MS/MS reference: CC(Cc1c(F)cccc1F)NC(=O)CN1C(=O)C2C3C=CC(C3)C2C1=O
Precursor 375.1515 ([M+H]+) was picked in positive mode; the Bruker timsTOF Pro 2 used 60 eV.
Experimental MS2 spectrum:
m/z 82.029 (75) [C4H4NO+]
m/z 110.025 (540)
m/z 127.036 (999) [C7H5F2+]
